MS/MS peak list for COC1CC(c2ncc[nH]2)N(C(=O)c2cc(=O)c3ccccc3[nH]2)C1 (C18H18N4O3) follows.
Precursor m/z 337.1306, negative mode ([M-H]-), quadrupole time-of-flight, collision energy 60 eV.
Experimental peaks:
**small peaks [<5%]** 169.041 105.046 102.036
**mid-size peaks [5-30%]** 143.038 115.043
**big peaks [>30%]** 144.046
